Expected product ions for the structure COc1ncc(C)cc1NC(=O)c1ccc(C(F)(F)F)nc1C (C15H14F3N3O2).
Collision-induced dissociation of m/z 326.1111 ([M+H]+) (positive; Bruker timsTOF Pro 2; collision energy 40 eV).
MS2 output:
Dominant (>30%): 160.0377 [C7H5F3N+] 188.0324 [C8H5F3NO+]
Intermediate (5-30%): 124.0638 140.0312
Minor (<5%): 92.0501 110.0406 133.0268 178.0481 294.0618 [C14H9F3N2O2+] 294.0859 [C14H11F3N3O+]
